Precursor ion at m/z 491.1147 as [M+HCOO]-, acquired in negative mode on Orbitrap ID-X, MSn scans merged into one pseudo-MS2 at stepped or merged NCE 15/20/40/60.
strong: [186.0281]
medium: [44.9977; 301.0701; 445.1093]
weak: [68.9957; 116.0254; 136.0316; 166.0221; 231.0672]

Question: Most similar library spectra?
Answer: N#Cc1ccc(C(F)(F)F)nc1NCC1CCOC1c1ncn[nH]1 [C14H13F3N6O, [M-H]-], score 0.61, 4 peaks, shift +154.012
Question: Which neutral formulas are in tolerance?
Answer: C22H15F5N4O (-0.2 ppm), C20H20FN4O5P (+2.2 ppm), C16H28FO9PS (-2.4 ppm), C18H17F2N8O2P (-3.4 ppm), C17H24ClF4N2O3P (+3.5 ppm); 156 CHNOPSFCl formulas within 5 ppm
Question: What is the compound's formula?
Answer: C22H15F5N4O
Question: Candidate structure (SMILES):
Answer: O=C(NCc1ccc(F)cc1F)c1ccc(Cn2c(C(F)(F)F)nc3cccnc32)cc1
Question: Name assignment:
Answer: N-[(2,4-DIFLUOROPHENYL)METHYL]-4-{[2-(TRIFLUOROMETHYL)-3H-IMIDAZO[4,5-B]PYRIDIN-3-YL]METHYL}BENZAMIDE
